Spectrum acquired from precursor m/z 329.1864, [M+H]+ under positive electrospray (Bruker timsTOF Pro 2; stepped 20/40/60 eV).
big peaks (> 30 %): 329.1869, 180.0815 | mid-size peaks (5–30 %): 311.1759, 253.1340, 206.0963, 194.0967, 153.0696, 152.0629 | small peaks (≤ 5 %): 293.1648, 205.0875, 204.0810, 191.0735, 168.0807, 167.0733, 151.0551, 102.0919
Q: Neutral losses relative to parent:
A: H2O (water) to 311.1759
Q: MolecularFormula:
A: C19H24N2O3
Q: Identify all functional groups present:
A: alcohol; secondary amine; benzene ring; indole
Q: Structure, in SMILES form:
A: CC(O)(CO)CNCC(O)Cn1c2ccccc2c2ccccc21
Q: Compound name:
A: 3-{[3-(9H-carbazol-9-yl)-2-hydroxypropyl]amino}-2-methylpropane-1,2-diol
